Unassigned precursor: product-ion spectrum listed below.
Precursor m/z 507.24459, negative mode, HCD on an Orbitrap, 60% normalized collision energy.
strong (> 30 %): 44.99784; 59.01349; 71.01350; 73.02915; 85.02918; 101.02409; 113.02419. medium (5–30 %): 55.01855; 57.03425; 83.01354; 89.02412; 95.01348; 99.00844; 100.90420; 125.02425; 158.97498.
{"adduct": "[M+HCOO]-", "formula": "C22H38O10", "smiles": "CC1=CCC(C(C)(C)OC2OC(COC3OC(C)C(O)C(O)C3O)C(O)C(O)C2O)CC1"}
